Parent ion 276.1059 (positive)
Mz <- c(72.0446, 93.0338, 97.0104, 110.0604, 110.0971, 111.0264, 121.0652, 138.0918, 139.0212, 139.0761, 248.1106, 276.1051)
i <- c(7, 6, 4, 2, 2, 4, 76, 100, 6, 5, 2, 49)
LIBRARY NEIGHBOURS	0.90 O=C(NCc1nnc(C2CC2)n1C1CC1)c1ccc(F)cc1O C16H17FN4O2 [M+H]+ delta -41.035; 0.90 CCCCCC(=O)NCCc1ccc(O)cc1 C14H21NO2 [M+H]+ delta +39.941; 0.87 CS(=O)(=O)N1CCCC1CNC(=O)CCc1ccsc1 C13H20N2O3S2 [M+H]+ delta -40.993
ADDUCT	[M+H-CH3OH]+
FORMULA	C16H21NO3S
FRAGMENTS	139.0212 C7H7OS+, 138.0918 C8H12NO+, 121.0652 C8H9O+, 93.0338 C6H5O+, 72.0446 C3H6NO+
NAME	methyl 3-[3-(thiophen-3-yl)propanamido]bicyclo[2.2.1]heptane-2-carboxylate
SMILES	COC(=O)C1C2CCC(C2)C1NC(=O)CCc1ccsc1
INSTRUMENT	Bruker timsTOF Pro 2
COLLISION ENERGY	20 eV
CCS	157.7
